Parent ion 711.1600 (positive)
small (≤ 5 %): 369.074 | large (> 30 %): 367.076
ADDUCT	[2M+Na]+
FORMULA	C15H13FN6OS
INSTRUMENT	Bruker timsTOF Pro 2
COLLISION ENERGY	stepped 20/40/60 eV
CCS	264.2
